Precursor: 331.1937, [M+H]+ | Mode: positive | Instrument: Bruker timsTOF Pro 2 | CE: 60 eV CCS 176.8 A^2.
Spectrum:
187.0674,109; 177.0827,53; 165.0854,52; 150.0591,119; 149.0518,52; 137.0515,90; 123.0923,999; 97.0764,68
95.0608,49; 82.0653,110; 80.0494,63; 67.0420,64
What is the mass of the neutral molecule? 330.1856. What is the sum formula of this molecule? C18H23FN4O. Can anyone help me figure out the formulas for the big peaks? 187.0674 C11H8FN2+; 150.0591 C8H7FN2+; 137.0515 C7H6FN2+. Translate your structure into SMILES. Cc1cc(C)n(C(C)C(=O)Nc2c(F)cccc2N2CCCC2)n1.
